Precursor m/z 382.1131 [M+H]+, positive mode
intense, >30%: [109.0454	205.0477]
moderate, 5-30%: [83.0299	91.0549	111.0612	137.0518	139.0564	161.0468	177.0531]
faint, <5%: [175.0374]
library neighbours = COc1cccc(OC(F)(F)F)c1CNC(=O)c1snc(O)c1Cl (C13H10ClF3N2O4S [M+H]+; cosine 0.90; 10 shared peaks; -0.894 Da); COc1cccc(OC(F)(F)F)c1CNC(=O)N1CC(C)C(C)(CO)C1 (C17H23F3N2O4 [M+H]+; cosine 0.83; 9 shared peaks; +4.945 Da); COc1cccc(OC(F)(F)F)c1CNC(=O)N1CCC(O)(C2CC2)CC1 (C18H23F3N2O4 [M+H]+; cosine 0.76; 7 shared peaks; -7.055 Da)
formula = C16H14F3N5O3
smiles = COc1cccc(OC(F)(F)F)c1CNC(=O)c1ccnc2c1nnn2C
instrument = Bruker timsTOF Pro 2
collision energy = 40 eV
ccs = 180.8
